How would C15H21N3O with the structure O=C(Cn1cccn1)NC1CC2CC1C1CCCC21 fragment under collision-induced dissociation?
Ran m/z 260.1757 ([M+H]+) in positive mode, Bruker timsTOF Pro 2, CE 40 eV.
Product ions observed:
#,Ion m/z,Relative [%]
1,93.071,100
2,135.118,60
3,79.055,54
4,67.055,49
5,107.086,47
6,81.045,44
7,91.055,30
8,77.039,30
